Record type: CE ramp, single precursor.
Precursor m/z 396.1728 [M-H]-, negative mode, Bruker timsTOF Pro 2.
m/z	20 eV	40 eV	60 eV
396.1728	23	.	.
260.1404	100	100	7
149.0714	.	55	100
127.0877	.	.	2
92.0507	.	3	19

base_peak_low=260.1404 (C14H18N3O2-); base_peak_high=149.0714 (C8H9N2O-)
{"fragments": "260.1404 C14H18N3O2-, 149.0714 C8H9N2O-, 92.0507 C6H6N-", "formula": "C22H24FN3O3", "smiles": "c1(F)ccc(CC(=O)N2CCCC(C(=O)Nc3cccc(C(=O)NC)c3)C2)cc1", "name": "1-[2-(4-fluorophenyl)acetyl]-N-[3-(methylcarbamoyl)phenyl]piperidine-3-carboxamide"}
